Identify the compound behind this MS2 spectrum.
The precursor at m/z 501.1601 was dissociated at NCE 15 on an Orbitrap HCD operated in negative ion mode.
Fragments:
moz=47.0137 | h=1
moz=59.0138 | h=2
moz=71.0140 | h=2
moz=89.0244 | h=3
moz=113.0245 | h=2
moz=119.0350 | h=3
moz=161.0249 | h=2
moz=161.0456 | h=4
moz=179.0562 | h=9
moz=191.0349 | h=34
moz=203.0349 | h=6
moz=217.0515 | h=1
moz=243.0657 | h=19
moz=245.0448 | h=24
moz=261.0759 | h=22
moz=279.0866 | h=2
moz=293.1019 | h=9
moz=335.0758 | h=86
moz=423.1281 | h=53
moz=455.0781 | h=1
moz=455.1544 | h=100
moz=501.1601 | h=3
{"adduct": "[M+HCOO]-", "neutral_mass": "456.1632", "precursor_ion": "C22H29O13-", "fragments": "455.1544 C21H27O11-, 423.1281 C20H23O10-, 335.0758 C16H15O8-, 293.1019 C15H17O6-, 261.0759 C14H13O5-, 245.0448 C13H9O5-, 243.0657 C14H11O4-, 179.0562 C6H11O6-", "neutral_losses": "CH2O2 (formic acid from the adduct) to 455.1544", "formula": "C21H28O11", "rdbe": "8", "class": "Fatty Acyls / Fatty acyl glycosides", "groups": "alcohol, methoxy, glycoside, benzene ring", "smiles": "COc1cc2oc(=O)ccc2cc1C(OC1OC(CO)C(O)C(O)C1O)C(O)C(C)(C)O"}
